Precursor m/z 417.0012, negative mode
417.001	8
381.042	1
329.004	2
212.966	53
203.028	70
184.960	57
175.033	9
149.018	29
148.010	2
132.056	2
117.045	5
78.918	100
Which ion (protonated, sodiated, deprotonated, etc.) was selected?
[M-H]-
What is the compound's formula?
C17H15BrN4O2S
Calculated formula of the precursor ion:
C17H14BrN4O2S-
Notable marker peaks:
78.918 = bromide
Class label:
Benzimidazoles
State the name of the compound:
KH7
Best-matching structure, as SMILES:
CC(Sc1nc2ccccc2[nH]1)C(=O)NN=Cc1cc(Br)ccc1O
MS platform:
Orbitrap ID-X
CE:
NCE 15/20/60 merged
